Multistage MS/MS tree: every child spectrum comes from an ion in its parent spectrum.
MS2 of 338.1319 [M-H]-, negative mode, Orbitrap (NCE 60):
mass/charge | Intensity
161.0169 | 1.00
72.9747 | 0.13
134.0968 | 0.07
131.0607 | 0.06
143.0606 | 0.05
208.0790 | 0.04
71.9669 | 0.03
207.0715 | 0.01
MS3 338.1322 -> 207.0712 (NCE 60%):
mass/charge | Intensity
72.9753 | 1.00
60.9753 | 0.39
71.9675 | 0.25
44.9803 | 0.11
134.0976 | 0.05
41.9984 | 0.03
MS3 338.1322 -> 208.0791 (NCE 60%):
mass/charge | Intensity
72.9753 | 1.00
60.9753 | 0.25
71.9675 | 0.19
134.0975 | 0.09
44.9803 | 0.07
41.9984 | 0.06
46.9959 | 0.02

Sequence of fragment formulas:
C19H20N3OS- -(C8H7N2)-> C11H13NOS-
C19H20N3OS- -(C8H6N2)-> C11H14NOS-
Question: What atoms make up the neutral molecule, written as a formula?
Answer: C19H21N3OS
Question: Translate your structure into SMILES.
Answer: Cc1cc(C)c(NC(=O)CSCc2nc3ccccc3[nH]2)c(C)c1
Question: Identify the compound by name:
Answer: 2-[(1H-benzimidazol-2-ylmethyl)sulfanyl]-N-mesitylacetamide
